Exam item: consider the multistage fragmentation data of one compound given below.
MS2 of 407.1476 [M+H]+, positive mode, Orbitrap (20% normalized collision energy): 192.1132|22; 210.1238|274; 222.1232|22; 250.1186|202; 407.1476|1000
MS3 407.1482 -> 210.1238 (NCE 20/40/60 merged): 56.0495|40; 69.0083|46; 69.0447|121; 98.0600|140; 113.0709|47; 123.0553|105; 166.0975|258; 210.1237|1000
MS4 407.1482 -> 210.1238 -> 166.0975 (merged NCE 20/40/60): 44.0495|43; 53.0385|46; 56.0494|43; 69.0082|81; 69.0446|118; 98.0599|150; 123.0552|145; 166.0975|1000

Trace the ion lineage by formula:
C19H24ClN4O4+ -(C9H8ClNO2)-> C10H16N3O2+ -(C2H4O)-> C8H12N3O+
Chemical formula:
C19H23ClN4O4
Putative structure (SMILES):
CCc1cc(=O)n(CC(=O)Nc2ccc(OC)c(Cl)c2)c(N2CCOCC2)n1
Which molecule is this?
N-(3-CHLORO-4-METHOXYPHENYL)-2-[4-ETHYL-2-(MORPHOLIN-4-YL)-6-OXO-1,6-DIHYDROPYRIMIDIN-1-YL]ACETAMIDE
